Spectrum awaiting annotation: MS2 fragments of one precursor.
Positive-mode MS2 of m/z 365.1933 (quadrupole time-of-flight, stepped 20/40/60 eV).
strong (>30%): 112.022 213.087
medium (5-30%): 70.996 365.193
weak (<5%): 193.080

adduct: [M+H]+
neutral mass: 364.1845
fragments: 213.087 C10H14FN2S+, 112.022 C5H6NS+
formula: C17H25FN6S
rdbe: 8
groups: tertiary amine; pyrrolidine; thiazole
smiles: N(C)(Cc1nc(C2CC2)n[nH]1)CC1CC(F)CN1Cc1csc(C)n1
